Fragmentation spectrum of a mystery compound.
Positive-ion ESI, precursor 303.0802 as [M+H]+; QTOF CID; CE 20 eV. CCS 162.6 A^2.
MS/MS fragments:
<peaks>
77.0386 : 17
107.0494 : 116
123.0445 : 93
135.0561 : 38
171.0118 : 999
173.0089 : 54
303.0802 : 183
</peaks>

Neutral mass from [M+H]+: 303.0802 - 1.0073 = 302.0729 Da.
Accurate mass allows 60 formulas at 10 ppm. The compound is C15H14N2O3S (+1.4 ppm, 10 rings plus double bonds).
Fragment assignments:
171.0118 C7H7O3S+, loss of C8H8N2
107.0494 C7H7O+, loss of C8H8N2O2S
Annotated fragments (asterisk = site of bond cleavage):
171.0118 *S(=O)(=O)c1ccc(OC)cc1
107.0494 *c1ccc(OC)cc1
The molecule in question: 1-(4-methoxybenzenesulfonyl)-2-methyl-1H-1,3-benzodiazole (C15H14N2O3S), SMILES COc1ccc(S(=O)(=O)n2c(C)nc3ccccc32)cc1.
